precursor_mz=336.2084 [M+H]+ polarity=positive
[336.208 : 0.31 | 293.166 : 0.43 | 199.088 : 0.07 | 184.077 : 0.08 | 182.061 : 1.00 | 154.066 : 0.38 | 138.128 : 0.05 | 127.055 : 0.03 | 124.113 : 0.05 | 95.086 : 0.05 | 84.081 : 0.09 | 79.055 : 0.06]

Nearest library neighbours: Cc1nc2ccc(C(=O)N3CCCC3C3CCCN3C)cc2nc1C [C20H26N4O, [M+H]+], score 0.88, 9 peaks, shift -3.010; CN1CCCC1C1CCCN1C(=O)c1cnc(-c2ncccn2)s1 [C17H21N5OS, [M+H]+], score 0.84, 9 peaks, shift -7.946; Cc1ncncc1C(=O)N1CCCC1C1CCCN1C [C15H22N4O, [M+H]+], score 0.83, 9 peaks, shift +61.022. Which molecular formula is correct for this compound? C21H25N3O. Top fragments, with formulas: 293.166 C19H21N2O+; 184.077 C12H10NO+; 182.061 C12H8NO+; 154.066 C11H8N+; 84.081 C5H10N+. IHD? 11. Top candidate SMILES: CN1CCCC1C1CCCN1C(=O)c1cncc(-c2ccccc2)c1. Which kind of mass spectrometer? Bruker timsTOF Pro 2. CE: 40 eV.
